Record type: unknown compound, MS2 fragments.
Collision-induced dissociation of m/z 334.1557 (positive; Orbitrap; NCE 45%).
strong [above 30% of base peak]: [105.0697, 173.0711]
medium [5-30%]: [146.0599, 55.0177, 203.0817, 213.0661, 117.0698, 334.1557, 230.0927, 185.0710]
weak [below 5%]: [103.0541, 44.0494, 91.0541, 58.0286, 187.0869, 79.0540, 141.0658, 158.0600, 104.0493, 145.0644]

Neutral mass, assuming [M+H]+: 334.1557 - 1.0073 = 333.1484 Da.
25 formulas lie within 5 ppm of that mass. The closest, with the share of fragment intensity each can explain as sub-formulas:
C14H25Cl2N5 -0.8 ppm, 85%
C17H20FN3O3 -1.3 ppm, 100%
C20H19N3O2 +2.1 ppm, 100%
C15H20ClN7 +4.7 ppm, 95%
Fragment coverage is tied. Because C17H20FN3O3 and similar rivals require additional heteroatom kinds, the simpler C20H19N3O2 is chosen (+2.1 ppm; RDBE 13).
Fragment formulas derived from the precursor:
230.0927 C12H12N3O2+, loss of C8H8
213.0661 C12H9N2O2+, loss of C8H11N
185.0710 C11H9N2O+, loss of C9H11NO
173.0711 C10H9N2O+, loss of C10H11NO
146.0599 C9H8NO+, loss of C11H12N2O
105.0697 C8H9+, loss of C12H11N3O2
103.0541 C8H7+, loss of C12H13N3O2
55.0177 C3H3O+, loss of C17H17N3O
44.0494 C2H6N+, loss of C18H14N2O2
Pieces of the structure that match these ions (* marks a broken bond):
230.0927 *NC(=O)Cn1cnc(-c2ccccc2)cc1=O
213.0661 *C(=O)Cn1cnc(-c2ccccc2)cc1=O
185.0710 *Cn1cnc(-c2ccccc2)cc1=O
173.0711 *n1cnc(-c2ccccc2)cc1=O
All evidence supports C20H19N3O2 with the connectivity CC(NC(=O)Cn1cnc(-c2ccccc2)cc1=O)c1ccccc1.
